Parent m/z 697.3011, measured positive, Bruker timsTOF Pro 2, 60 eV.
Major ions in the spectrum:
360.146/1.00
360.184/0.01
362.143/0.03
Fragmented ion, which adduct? [2M+Na]+. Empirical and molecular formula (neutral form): C17H24ClN3O2. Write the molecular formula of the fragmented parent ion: C34H48Cl2N6NaO4+.
